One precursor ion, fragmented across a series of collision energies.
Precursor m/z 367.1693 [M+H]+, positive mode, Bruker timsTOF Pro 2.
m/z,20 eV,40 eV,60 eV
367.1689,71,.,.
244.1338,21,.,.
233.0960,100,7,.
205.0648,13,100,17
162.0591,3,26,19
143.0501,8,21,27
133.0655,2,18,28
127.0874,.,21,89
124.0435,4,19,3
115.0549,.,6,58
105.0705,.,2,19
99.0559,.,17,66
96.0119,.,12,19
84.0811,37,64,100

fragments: 244.1338 C15H18NO2+, 162.0591 C6H12NO2S+, 143.0501 C10H7O+, 133.0655 C9H9O+, 124.0435 C3H10NO2S+, 115.0549 C9H7+, 105.0705 C8H9+, 96.0119 CH6NO2S+
formula: C18H26N2O4S
smiles: CCN(C1CCN(C(=O)C2(O)Cc3ccccc3C2)CC1)S(C)(=O)=O
